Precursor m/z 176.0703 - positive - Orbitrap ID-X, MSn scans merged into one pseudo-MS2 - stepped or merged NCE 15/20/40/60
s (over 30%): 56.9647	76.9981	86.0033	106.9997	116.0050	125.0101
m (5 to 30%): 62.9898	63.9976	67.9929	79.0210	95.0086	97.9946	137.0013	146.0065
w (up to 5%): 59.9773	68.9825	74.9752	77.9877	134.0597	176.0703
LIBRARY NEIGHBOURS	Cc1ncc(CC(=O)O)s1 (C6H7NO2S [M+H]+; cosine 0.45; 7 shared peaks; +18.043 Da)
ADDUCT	[M+H-H2O]+
NEUTRAL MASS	193.0739
FORMULA	C10H11NO3
FRAGMENTS	134.0597 C8H8NO+
NEUTRAL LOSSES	C2H2O (ketene) to 134.0597
GROUPS	carboxylic acid, amide, benzene ring
SMILES	CC(=O)Nc1cccc(C(=O)O)c1C
NAME	3-ACETAMIDO-2-METHYLBENZOIC ACID
